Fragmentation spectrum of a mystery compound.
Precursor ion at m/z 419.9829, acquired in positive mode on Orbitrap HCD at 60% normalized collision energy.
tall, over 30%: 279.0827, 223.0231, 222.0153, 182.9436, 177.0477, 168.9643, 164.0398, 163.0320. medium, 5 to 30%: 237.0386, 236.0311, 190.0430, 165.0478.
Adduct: [M+H]+
Formula: C17H14BrN3OS2
Groups: ketone, thioether, benzene ring, thiophene, pyrimidine, aryl bromide
Smiles: c12nc(SCC(=O)c3ccc(Br)cc3)nc(N)c1c1c(s2)CCC1
